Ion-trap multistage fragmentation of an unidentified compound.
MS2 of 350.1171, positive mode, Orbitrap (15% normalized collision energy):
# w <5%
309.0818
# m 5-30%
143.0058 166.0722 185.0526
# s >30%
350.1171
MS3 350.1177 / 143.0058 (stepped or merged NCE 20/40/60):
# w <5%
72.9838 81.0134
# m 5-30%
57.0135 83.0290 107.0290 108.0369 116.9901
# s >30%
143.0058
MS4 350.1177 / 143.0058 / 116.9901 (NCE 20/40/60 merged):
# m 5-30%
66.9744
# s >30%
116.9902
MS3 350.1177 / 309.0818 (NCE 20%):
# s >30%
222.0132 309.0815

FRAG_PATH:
C16H18ClFN5O+, minus C9H13N5O gives C7H5ClF+, minus C2H2 gives C5H3ClF+
Ion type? [M+H]+. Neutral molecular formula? C16H17ClFN5O. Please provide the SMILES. c1(C(Nc2nc3c(cnn3C)c(=O)[nH]2)C(C)C)ccc(Cl)cc1F.
